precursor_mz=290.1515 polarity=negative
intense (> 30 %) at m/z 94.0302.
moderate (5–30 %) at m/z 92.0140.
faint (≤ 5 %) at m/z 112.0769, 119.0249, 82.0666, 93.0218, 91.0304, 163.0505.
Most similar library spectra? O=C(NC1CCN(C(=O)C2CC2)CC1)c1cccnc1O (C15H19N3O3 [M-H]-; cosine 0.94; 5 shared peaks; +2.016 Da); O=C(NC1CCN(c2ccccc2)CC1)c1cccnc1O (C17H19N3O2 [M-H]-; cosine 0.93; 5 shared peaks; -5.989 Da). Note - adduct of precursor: [M-H]-. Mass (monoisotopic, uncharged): 291.1583. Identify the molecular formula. C15H21N3O3. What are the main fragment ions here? 112.0769 C6H10NO-, 94.0302 C5H4NO-, 92.0140 C5H2NO-. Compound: 2-hydroxy-N-[3-(2-oxoazepan-1-yl)propyl]pyridine-3-carboxamide. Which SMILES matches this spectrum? O=C(NCCCN1CCCCCC1=O)c1cccnc1O. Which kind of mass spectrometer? Bruker timsTOF Pro 2. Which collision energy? 60 eV. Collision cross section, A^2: 170.6.
